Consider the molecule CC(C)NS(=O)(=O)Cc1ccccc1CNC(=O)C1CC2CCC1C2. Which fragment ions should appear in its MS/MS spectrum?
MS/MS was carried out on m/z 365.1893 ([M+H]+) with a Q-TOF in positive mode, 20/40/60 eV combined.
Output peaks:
mz,intensity,formula
93.070,13,C7H9+
95.086,100,C7H11+
118.066,9,C8H8N+
120.081,80,C8H10N+
123.081,8,C8H11O+
242.155,55,C16H20NO+
243.117,26,
365.191,24,C19H29N2O3S+
Ion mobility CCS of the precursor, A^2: 187.0
